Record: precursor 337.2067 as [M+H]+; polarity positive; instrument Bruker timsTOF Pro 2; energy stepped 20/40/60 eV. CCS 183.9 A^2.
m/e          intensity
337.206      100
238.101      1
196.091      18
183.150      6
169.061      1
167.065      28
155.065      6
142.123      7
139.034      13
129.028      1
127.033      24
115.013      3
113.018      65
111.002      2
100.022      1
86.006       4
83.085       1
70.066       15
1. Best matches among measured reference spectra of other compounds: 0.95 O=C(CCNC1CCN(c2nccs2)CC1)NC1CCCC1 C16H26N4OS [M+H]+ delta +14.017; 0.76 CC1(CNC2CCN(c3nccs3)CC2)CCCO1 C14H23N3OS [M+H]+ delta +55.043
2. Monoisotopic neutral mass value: 336.1984
3. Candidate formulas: C18H34Cl2O (+2.2 ppm), C17H34ClO2P (+2.8 ppm), C17H28N4OS (+3.1 ppm), C19H26F2N2O (-5.6 ppm), C16H27F3N2O2 (-9.0 ppm); 24 CHNOPSFCl formulas within 10 ppm
4. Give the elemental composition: C17H28N4OS
5. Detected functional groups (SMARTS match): amide; secondary amine; piperidine; thiazole
6. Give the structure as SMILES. O=C(CCNC1CCN(c2nccs2)CC1)NC1CCCCC1
